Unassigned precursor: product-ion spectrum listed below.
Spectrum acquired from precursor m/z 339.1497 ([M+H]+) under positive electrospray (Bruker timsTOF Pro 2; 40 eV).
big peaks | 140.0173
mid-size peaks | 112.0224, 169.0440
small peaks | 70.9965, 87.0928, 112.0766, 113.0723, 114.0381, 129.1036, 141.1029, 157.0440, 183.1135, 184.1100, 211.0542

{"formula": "C15H22N4O3S", "name": "N-[3-(4-acetylpiperazin-1-yl)-3-oxopropyl]-2,4-dimethyl-1,3-thiazole-5-carboxamide", "smiles": "CC(=O)N1CCN(C(=O)CCNC(=O)c2sc(C)nc2C)CC1"}
